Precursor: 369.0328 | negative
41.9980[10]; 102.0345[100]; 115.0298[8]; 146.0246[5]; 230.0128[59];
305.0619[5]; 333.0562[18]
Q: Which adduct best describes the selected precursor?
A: [M+Cl]-
Q: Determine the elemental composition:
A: C18H11ClN4O
Q: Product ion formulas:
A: 333.0562 C18H10ClN4O-, 305.0619 C17H10ClN4-, 230.0128 C11H5ClN3O-, 41.9980 CNO-
Q: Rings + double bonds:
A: 15
Q: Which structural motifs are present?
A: amide; nitrile; benzene ring; pyrimidine; aryl chloride
Q: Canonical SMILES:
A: C(=O)(Nc1cnc(-c2cccc(Cl)c2)nc1)c1ccc(C#N)cc1
Q: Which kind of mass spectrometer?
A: Orbitrap ID-X
Q: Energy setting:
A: NCE 60%
